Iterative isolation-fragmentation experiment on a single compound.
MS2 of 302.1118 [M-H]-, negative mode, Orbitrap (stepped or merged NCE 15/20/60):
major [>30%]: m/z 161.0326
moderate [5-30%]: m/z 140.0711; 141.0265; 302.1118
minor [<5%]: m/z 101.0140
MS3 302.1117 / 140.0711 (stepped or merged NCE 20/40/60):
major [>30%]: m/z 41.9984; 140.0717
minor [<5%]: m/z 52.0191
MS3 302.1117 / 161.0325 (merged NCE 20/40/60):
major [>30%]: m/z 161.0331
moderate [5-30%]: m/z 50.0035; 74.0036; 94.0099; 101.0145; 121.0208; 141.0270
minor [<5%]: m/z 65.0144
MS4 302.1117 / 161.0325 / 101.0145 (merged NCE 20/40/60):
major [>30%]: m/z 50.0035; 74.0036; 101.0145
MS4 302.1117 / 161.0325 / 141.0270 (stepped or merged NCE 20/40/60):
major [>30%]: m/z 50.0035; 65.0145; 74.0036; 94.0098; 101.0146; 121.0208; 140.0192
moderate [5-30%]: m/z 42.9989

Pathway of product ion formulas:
C13H15F3N3O2-, minus C6H5F3N2 gives C7H10NO2-
C13H15F3N3O2-, minus C7H11NO2 gives C6H4F3N2-, minus F3H3 gives C6HN2-
C13H15F3N3O2-, minus C7H11NO2 gives C6H4F3N2-, minus FH gives C6H3F2N2-
Candidate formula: C13H16F3N3O2
SMILES: O=C(Nc1ccc(C(F)(F)F)nc1)NC1(CO)CCCC1
